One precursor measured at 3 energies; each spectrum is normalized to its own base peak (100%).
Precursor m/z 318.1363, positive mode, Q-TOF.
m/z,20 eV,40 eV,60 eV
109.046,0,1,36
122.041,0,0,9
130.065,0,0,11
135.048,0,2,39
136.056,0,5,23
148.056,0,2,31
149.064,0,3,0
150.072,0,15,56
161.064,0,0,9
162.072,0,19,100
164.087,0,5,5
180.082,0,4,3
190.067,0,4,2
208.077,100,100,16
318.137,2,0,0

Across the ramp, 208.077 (C11H11FNO2+) is the base peak at the low end and 162.072 (C10H9FN+) at the high end.
ADDUCT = [M+H]+
FRAGMENTS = 208.077 C11H11FNO2+; 162.072 C10H9FN+; 150.072 C9H9FN+; 148.056 C9H7FN+; 136.056 C8H7FN+; 135.048 C8H6FN+; 130.065 C9H8N+; 109.046 C7H6F+
FORMULA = C15H16FN5O2
SMILES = C(=O)(O)C1Cc2cc(F)ccc2N(Cc2nnnn2C2CC2)C1
